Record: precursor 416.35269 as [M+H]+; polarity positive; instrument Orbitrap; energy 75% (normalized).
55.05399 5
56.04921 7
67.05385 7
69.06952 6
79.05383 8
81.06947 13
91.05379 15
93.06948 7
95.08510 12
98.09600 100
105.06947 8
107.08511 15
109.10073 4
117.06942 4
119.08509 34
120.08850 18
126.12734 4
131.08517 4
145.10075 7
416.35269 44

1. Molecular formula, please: C27H45NO2
2. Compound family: Lipids and lipid-like molecules > Steroids and steroid derivatives > Steroidal alkaloids
3. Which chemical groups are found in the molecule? alcohol, tertiary amine, piperidine
4. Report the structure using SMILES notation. CC1CCC2C(C)C3CCC4C(CC5C4CC(O)C4CC(O)CCC45C)C3CN2C1
5. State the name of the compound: Hupehenine
6. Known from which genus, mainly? Fritillaria
